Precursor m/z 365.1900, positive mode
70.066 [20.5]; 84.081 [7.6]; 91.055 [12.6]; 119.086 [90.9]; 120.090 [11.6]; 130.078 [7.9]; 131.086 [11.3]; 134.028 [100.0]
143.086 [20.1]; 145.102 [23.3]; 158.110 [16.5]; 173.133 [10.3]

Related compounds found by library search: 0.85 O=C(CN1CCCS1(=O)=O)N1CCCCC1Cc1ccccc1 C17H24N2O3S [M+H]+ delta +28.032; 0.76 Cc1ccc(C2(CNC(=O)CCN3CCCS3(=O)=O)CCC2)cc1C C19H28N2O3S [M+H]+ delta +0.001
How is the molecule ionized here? [M+H]+
Candidate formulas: C17H22F2N6O (+1.1 ppm), C19H28N2O3S (+1.8 ppm), C15H27F2N4O2P (-3.4 ppm), C10H27F2N6O4P (+7.6 ppm); 57 CHNOPSFCl formulas within 10 ppm
Molecular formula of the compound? C19H28N2O3S
Assign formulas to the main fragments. 158.110 C12H14+, 145.102 C11H13+, 143.086 C11H11+, 134.028 C4H8NO2S+, 131.086 C10H11+, 119.086 C9H11+, 91.055 C7H7+, 70.066 C4H8N+
Structural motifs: amide, sulfonamide, benzene ring, piperidine
Enter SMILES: Cc1cccc(C2CCCCN2C(=O)CCN2CCCS2(=O)=O)c1C
State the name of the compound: 2-{3-[2-(2,3-dimethylphenyl)piperidin-1-yl]-3-oxopropyl}-1lambda6,2-thiazolidine-1,1-dione
Which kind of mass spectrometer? Bruker timsTOF Pro 2
Collision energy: 60 eV
CCS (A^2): 183.4
